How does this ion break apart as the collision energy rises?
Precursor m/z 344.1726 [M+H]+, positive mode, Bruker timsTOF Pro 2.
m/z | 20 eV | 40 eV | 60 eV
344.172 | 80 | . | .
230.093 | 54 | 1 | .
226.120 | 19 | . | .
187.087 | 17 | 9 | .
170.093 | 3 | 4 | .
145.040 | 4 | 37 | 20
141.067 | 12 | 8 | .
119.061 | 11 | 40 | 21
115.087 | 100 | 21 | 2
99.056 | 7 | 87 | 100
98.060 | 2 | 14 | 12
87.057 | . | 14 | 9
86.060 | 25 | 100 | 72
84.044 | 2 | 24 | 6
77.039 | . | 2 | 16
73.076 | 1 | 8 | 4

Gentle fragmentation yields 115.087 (C5H11N2O+) as the main ion, while stronger fragmentation makes 99.056 (C4H7N2O+) the main ion.
formula	C17H21N5O3
smiles	CC(CNC(=O)N1CCNC(=O)CC1)c1nc(-c2ccccc2)no1
